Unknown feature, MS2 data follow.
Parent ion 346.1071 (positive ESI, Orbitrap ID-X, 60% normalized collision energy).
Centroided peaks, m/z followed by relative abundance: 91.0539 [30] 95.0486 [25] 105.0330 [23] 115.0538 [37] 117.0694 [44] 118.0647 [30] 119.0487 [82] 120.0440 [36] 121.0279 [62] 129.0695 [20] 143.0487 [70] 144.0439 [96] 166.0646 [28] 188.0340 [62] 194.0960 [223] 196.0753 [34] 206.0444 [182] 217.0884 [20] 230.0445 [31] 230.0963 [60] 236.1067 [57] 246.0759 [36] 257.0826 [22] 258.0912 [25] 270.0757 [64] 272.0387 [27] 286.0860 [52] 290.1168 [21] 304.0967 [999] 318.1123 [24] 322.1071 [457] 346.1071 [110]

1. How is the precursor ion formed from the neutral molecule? [M+H]+
2. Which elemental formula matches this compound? C21H15NO4
3. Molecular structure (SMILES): Cc1ccccc1-c1cc2oc(=O)cc(O)c2c(=O)n1-c1ccccc1
